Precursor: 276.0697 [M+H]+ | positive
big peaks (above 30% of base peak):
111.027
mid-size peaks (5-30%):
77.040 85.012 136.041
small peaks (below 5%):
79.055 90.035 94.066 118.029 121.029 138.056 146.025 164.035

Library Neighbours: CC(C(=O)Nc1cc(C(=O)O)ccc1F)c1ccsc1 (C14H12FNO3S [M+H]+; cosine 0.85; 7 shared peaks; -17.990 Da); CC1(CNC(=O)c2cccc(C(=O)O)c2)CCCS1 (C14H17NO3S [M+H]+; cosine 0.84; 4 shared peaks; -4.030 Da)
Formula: C14H13NO3S
Smiles: CC(C(=O)Nc1cccc(C(=O)O)c1)c1ccsc1
Instrument: Bruker timsTOF Pro 2
Collision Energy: 40 eV
Ccs: 165.2
